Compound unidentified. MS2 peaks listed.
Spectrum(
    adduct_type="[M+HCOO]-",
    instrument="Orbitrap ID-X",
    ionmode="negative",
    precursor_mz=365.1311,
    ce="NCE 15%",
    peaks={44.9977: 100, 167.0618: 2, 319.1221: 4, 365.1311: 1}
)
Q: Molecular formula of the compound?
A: C17H18F2N2O2
Q: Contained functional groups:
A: methoxy; urea; benzene ring; aryl fluoride
Q: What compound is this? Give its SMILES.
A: COC(CNC(=O)NCc1ccc(F)cc1)c1cccc(F)c1
